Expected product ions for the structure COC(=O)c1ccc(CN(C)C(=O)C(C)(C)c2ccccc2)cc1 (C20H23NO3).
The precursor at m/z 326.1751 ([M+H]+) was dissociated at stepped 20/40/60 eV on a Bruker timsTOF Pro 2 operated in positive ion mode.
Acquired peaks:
major [> 30 %]: 121.0651 [C8H9O+], 149.0605 [C9H9O2+], 326.1758 [C20H24NO3+]
moderate [5–30 %]: 90.0467 [C7H6+], 91.0543 [C7H7+], 119.0861 [C9H11+], 266.1549 [C18H20NO+], 294.1503 [C19H20NO2+]
minor [≤ 5 %]: 77.0387 [C6H5+], 78.0465 [C6H6+], 89.0389 [C7H5+], 118.0418 [C8H6O+], 267.1386
CCS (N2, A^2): 181.7
